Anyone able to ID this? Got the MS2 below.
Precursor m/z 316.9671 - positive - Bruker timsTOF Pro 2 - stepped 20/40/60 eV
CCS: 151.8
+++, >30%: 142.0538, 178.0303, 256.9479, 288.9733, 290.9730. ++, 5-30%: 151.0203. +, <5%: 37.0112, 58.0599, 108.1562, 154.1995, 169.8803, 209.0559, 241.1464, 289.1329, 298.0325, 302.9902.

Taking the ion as [M+H-NH3]+, the neutral mass is 316.9671 + 16.0193 = 332.9864 Da.
Allowing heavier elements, C11H13BrClN3O2 fits at -4.8 ppm (RDBE 6).
Top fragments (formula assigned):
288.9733 C10H11BrClN2O+, loss of carbon monoxide (CO)
256.9479 C9H7BrClN2+, loss of C2H4O2
178.0303 C9H7ClN2+, loss of C2H4BrO2
Bond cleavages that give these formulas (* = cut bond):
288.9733 *C1CC(OC)CN1c1ncc(Br)cc1Cl
256.9479 *C1CC(*)N(c2ncc(Br)cc2Cl)C1
Confirmed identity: (2S,4S)-1-(5-bromo-3-chloropyridin-2-yl)-4-methoxypyrrolidine-2-carboxamide, C11H13BrClN3O2, COC1CC(C(N)=O)N(c2ncc(Br)cc2Cl)C1
